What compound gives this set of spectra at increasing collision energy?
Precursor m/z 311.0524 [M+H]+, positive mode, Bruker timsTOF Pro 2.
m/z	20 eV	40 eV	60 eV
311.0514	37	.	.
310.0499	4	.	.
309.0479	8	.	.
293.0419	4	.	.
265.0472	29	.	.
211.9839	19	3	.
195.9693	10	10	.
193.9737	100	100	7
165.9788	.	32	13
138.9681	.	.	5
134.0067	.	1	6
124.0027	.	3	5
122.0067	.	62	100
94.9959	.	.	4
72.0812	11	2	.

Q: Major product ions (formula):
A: 265.0472 C12H13N2OS2+, 193.9737 C8H4NOS2+, 165.9788 C7H4NS2+, 72.0812 C4H10N+
Q: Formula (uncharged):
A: C13H14N2O3S2
Q: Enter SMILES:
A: CCCN(CC(=O)O)C(=O)c1csc(-c2cccs2)n1
